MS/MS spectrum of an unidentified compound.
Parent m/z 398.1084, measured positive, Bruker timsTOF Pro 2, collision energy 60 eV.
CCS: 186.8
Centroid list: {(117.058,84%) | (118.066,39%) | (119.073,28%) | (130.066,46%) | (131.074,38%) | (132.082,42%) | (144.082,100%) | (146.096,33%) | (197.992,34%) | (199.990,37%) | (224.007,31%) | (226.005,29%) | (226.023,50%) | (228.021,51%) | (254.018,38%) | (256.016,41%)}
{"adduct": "[M+H]+", "formula": "C17H24BrN3O3", "smiles": "COC1(C)CC1NC(=O)NCc1ccc(Br)cc1N1CCOCC1"}
